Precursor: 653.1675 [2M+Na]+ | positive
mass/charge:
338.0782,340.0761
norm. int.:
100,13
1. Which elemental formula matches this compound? C15H14ClN5O
2. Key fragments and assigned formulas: 338.0782 C15H14ClN5NaO+
3. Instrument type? Bruker timsTOF Pro 2
4. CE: 40 eV
5. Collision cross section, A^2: 238.1
